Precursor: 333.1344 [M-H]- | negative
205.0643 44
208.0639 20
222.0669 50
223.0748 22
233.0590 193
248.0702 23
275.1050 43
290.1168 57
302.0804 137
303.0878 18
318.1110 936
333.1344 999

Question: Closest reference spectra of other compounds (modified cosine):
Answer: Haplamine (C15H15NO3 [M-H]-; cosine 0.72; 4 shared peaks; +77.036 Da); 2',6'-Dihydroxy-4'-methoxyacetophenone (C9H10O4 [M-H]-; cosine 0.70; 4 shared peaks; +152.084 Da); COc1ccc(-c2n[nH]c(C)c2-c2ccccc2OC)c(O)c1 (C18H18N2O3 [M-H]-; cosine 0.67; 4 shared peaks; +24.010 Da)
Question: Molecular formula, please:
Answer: C19H18N4O2
Question: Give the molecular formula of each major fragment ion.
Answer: 318.1110 C18H14N4O2-, 302.0804 C17H10N4O2-, 205.0643 C13H7N3-
Question: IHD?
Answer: 13
Question: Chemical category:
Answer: Organoheterocyclic compounds > Benzimidazoles > Phenylbenzimidazoles
Question: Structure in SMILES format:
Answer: COc1ccc(-c2nc3ccc(C4=NNC(=O)CC4C)cc3[nH]2)cc1
Question: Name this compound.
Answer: pimobendan
Question: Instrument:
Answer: Orbitrap ID-X
Question: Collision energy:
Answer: stepped or merged NCE 20/45/60
